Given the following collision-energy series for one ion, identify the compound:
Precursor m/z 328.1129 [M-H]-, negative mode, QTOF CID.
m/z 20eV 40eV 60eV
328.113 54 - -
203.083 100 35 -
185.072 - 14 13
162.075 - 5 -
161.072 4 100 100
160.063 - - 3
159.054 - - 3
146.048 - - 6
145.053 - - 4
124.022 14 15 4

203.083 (C11H11N2O2-) is most intense at low collision energy but is overtaken by 161.072 (C9H9N2O-) at high collision energy.
FRAGMENTS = 203.083 C11H11N2O2-, 185.072 C11H9N2O-, 161.072 C9H9N2O-, 124.022 C6H6NS-
FORMULA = C17H19N3O2S
SMILES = CC(=O)Nc1c(C)ccc(NC(=O)c2cnc(C3CC3)s2)c1C
NAME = 2-cyclopropyl-N-(3-acetamido-2,4-dimethylphenyl)-1,3-thiazole-5-carboxamide
